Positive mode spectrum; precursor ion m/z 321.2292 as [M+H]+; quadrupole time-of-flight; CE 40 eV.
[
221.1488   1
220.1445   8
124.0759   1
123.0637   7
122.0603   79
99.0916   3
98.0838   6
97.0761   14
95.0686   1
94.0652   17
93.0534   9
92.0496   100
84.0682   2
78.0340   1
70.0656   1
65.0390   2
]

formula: C17H28N4O2
precursor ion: C17H29N4O2+
smiles: CCC(C)NC(=O)CN1CCN(Cc2cccnc2OC)CC1
